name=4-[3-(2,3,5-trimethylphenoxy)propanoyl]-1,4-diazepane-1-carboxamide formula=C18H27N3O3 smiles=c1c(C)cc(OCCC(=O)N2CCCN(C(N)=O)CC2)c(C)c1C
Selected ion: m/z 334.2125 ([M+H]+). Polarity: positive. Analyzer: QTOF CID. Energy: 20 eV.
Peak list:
MZ & I(rel) & Ion \\
334.213 & 67.9 & C18H28N3O3+ \\
317.186 & 100.0 & C18H25N2O3+ \\
291.207 & 35.4 & C17H27N2O2+ \\
217.087 & 10.9 &  \\
198.124 & 56.4 & C9H16N3O2+ \\
191.108 & 18.4 & C12H15O2+ \\
155.119 & 20.3 & C8H15N2O+ \\
101.108 & 18.5 & C5H13N2+ \\
